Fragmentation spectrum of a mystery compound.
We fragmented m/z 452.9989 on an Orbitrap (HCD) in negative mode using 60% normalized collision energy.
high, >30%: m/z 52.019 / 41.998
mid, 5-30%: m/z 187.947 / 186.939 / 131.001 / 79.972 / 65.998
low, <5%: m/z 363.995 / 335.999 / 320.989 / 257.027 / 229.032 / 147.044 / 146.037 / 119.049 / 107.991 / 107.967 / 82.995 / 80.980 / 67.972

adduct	[M-H]-
formula	C18H15ClN2O6S2
name	Sitaxsentan
smiles	Cc1cc2c(cc1CC(=O)c1sccc1S(=O)(=O)Nc1onc(C)c1Cl)OCO2
